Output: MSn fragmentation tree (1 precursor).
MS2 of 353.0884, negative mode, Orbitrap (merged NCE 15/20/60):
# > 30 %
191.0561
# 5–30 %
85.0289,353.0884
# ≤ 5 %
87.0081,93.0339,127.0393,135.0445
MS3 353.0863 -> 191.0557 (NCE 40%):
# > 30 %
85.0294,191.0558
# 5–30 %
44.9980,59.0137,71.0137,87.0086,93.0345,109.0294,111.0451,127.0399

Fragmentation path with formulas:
C16H17O9- -(C9H6O3)-> C7H11O6-
Question: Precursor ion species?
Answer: [M-H]-
Question: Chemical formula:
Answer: C16H18O9
Question: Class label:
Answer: Alcohols and polyols
Question: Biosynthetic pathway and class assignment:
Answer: Shikimates and Phenylpropanoids > Phenylpropanoids (C6-C3) > Cinnamic acids and derivatives
Question: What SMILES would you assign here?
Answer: c1c(C=CC(=O)OC2(C(=O)O)CC(O)C(O)C(O)C2)ccc(O)c1O
Question: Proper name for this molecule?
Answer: 1-Caffeoylquinic acid
Question: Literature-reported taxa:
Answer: Morus alba, Cynara cardunculus and 1 more
